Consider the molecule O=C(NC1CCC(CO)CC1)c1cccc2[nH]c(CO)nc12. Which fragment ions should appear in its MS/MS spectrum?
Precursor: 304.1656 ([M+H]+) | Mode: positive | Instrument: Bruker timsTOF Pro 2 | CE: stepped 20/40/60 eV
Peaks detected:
102.034 (17.7),
129.045 (27.3),
156.056 (14.7),
157.040 (100.0),
174.067 (17.3),
175.051 (94.0),
192.077 (8.9),
304.167 (83.3)
